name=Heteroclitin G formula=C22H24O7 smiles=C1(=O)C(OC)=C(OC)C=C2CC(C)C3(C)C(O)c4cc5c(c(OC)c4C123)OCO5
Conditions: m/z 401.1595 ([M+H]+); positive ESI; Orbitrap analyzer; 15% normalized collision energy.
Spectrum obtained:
strong (>30%): 341.102 [C19H17O6+] 383.149 [C22H23O6+]
medium (5-30%): 355.154 [C21H23O5+]
weak (<5%): 313.107 [C18H17O5+]
